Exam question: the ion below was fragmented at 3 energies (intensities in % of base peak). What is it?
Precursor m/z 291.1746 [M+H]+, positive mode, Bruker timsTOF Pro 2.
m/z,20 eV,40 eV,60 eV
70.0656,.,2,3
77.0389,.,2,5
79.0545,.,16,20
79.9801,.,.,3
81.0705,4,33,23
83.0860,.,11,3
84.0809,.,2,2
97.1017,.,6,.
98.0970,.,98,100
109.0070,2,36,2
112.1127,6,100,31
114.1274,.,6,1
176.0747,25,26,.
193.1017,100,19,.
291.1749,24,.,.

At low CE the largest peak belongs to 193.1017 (C7H17N2O2S+); by high CE, 98.0970 (C6H12N+) is largest.
1. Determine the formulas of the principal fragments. 193.1017 C7H17N2O2S+; 176.0747 C7H14NO2S+; 112.1127 C7H14N+; 98.0970 C6H12N+; 83.0860 C6H11+; 81.0705 C6H9+; 79.0545 C6H7+
2. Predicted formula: C13H26N2O3S
3. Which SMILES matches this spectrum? CC1CC(C)CN(S(=O)(=O)NC2CCC(O)CC2)C1
